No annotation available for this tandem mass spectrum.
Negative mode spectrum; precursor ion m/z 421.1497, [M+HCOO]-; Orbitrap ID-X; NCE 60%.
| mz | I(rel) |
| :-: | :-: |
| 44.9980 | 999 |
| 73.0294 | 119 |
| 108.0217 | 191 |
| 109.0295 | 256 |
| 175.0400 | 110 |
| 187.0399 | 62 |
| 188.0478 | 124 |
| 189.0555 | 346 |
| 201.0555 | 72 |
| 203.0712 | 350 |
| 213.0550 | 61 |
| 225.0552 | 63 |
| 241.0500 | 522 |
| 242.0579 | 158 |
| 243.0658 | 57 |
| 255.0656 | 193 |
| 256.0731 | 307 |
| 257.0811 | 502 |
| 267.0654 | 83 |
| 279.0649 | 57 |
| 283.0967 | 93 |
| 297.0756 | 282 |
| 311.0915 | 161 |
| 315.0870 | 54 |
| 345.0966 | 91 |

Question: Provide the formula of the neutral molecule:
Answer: C20H24O7
Question: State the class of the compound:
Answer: Aryltetralin lignans / 9,9p-dihydroxyaryltetralin lignans
Question: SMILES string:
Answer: COc1cc(C2c3cc(O)c(OC)cc3CC(O)(CO)C2CO)ccc1O
Question: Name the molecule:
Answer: Cycloolivil
